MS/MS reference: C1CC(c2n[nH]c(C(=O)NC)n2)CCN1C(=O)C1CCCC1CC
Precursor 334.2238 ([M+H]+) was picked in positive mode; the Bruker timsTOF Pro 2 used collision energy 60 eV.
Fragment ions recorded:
mass <- c(82.066, 94.066, 95.073, 96.082, 104.049, 108.069, 121.012, 122.015, 123.092, 175.042, 179.093, 210.135)
intensity <- c(29, 48, 38, 31, 21, 15, 20, 28, 100, 20, 83, 40)
ion <- c("C5H8N+", "C6H8N+", "C6H9N+", "C6H10N+", "C7H6N+", "C6H8N2+", NA, NA, NA, NA, "C8H11N4O+", "C9H16N5O+")
CCS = 176.8
